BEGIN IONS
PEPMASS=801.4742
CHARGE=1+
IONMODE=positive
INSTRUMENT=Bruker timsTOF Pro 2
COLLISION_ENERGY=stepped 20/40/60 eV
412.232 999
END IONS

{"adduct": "[2M+Na]+", "formula": "C20H31N5O3", "precursor_ion": "C40H62N10NaO6+"}
